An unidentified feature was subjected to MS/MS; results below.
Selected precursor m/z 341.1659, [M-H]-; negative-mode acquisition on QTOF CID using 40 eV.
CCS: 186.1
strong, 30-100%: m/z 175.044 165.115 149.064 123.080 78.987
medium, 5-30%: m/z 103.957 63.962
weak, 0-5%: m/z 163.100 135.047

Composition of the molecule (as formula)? C15H26N4O3S. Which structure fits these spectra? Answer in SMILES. CC(C)CCS(=O)(=O)CC(=O)N1CCn2c(nnc2C(C)C)C1. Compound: 2-(3-methylbutanesulfonyl)-1-[3-(propan-2-yl)-5H,6H,7H,8H-[1,2,4]triazolo[4,3-a]pyrazin-7-yl]ethan-1-one.
